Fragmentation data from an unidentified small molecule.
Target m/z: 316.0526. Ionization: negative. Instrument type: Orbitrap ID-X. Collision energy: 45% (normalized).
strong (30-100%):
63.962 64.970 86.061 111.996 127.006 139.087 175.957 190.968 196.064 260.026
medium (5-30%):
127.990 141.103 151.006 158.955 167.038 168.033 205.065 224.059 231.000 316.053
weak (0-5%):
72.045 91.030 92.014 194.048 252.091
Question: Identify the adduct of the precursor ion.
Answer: [M-H]-
Question: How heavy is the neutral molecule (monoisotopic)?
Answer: 317.0601
Question: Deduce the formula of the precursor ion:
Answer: C12H15ClN3O3S-
Question: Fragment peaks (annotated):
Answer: 260.026 C9H11ClN3O2S-, 190.968 C5H4ClN2O2S-, 175.957 C5H3ClNO2S-, 139.087 C7H11N2O-, 111.996 C5H3ClN-, 86.061 C4H8NO-, 64.970 HO2S-, 63.962 O2S-
Question: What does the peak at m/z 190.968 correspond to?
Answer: C5H4ClN2O2S-
Question: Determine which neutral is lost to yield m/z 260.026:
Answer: C3H4O
Question: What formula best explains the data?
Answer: C12H16ClN3O3S
Question: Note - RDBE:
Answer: 6
Question: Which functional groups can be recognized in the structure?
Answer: amide, sulfonamide, pyridine, pyrrolidine, aryl chloride
Question: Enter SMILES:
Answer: CCC(=O)N1CCC(NS(=O)(=O)c2cncc(Cl)c2)C1
